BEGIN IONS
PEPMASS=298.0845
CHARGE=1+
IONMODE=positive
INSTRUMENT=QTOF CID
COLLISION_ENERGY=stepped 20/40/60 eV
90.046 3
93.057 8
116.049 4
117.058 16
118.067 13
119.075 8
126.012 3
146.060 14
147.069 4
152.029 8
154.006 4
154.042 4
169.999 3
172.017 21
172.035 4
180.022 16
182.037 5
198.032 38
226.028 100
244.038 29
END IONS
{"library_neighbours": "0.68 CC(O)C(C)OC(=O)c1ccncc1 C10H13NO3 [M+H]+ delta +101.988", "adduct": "[M+H]+", "neutral_mass": "297.0768", "candidate_formulas": "C14H16ClNO4 (+1.5 ppm), C10H9F2N7O2 (-4.6 ppm), C12H12F5NO2 (-5.4 ppm), C13H11N7S (-8.2 ppm); 46 CHNOPSFCl formulas within 10 ppm", "formula": "C14H16ClNO4", "fragments": "244.038 C10H11ClNO4+; 226.028 C10H9ClNO3+; 198.032 C9H9ClNO2+; 180.022 C9H7ClNO+; 172.017 C7H7ClNO2+; 152.029 C8H7ClN+; 146.060 C9H8NO+; 93.057 C6H7N+", "smiles": "CC(OCC1CC1)C(=O)Nc1ccc(Cl)c(C(=O)O)c1"}
